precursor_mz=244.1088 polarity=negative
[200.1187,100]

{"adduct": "[M-H]-", "formula": "C13H15N3O2", "fragments": "200.1187 C12H14N3-", "groups": "carboxylic acid, pyridine, pyrazole", "smiles": "Cc1cc(C(=O)O)c2cnn(C3CCCC3)c2n1", "instrument": "Orbitrap ID-X", "collision_energy": "NCE 30%"}
